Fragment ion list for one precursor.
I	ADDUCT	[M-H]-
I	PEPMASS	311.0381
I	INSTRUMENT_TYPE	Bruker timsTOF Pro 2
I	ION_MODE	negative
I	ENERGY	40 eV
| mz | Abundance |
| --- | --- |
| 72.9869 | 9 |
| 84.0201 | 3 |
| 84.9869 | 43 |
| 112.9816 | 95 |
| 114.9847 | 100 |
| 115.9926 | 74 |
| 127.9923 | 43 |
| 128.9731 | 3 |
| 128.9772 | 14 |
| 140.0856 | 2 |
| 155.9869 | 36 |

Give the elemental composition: C12H13ClN4O2S. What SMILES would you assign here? CN(Cc1ccc(Cl)cc1)C(=O)CSc1n[nH]c(=O)[nH]1.
